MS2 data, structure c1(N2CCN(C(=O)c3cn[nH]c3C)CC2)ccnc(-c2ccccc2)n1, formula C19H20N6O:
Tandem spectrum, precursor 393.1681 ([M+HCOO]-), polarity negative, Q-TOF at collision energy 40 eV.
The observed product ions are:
[347.1622; 100 | 239.1307; 40 | 150.0686; 6 | 170.0726; 3 | 348.1594; 2]
Collision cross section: 278.3
